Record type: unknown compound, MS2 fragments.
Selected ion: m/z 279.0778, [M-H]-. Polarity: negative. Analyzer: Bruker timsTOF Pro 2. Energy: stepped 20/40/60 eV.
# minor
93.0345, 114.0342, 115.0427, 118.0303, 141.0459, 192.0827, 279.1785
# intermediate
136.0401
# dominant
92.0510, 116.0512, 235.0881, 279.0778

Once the [M-H]- adduct is accounted for, M = 279.0778 + 1.0073 = 280.0851 Da.
Neutral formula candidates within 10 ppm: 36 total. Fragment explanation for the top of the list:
C7H14FN6O3P +0.6 ppm, 100%
C16H12N2O3 +1.0 ppm, 100%
C13H13FN2O4 -3.1 ppm, 100%
Coverage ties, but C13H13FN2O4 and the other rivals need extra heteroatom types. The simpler C16H12N2O3 is right (+1.0 ppm; RDBE 12).
Identify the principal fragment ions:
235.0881 C15H11N2O-, loss of carbon dioxide (CO2)
136.0401 C7H6NO2-, loss of C9H5NO
116.0512 C8H6N-, loss of C8H5NO3
92.0510 C6H6N-, loss of C10H5NO3
Portions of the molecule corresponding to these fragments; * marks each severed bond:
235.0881 *c1ccc(NC(=O)c2cccc3cc[nH]c23)cc1
136.0401 *Nc1ccc(C(=O)O)cc1
116.0512 *c1cccc2cc[nH]c12
92.0510 *Nc1ccc(*)cc1
The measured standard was 4-(1H-indole-7-amido)benzoic acid (C16H12N2O3), SMILES O=C(O)c1ccc(NC(=O)c2cccc3cc[nH]c23)cc1.
